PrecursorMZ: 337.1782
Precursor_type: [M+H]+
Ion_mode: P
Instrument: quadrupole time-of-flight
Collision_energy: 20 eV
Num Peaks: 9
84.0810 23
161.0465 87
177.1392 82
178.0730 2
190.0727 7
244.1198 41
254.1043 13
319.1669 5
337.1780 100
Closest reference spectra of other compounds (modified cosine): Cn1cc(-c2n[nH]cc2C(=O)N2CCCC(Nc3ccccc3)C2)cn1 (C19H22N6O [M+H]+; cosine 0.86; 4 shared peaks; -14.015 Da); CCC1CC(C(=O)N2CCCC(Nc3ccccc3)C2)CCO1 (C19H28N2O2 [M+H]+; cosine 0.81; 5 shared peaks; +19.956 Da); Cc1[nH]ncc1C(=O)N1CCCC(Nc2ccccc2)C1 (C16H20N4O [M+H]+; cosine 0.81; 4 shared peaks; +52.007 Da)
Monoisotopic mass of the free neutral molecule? 336.1699
Which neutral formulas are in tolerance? C15H29FN2OS2 (+1.2 ppm), C17H25ClN4O (-2.3 ppm), C18H20N6O (+3.2 ppm), C16H30Cl2N2O (-7.7 ppm); 38 CHNOPSFCl formulas within 10 ppm
Which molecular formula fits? C18H20N6O
Deduced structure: C(=O)(Cc1nc2ncccn2n1)N1CCC(Nc2ccccc2)CC1
